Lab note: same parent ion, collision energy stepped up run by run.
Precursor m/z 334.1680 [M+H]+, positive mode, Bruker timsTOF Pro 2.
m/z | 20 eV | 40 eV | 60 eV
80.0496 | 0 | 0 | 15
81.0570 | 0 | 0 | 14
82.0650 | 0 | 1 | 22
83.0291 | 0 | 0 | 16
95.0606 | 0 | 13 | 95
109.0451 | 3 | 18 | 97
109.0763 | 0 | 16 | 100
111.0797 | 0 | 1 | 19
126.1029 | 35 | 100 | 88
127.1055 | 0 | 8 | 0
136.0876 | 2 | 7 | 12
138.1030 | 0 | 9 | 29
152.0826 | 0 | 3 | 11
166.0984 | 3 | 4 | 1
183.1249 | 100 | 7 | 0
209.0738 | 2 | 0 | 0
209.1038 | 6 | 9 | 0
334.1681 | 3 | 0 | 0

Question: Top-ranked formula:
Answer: C16H20FN5O2
Question: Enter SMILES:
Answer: Cc1nn(C)c(C)c1NC(=O)CNC(=O)NCc1ccc(F)cc1
Question: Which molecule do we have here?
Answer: 2-({[(4-fluorophenyl)methyl]carbamoyl}amino)-N-(1,3,5-trimethyl-1H-pyrazol-4-yl)acetamide
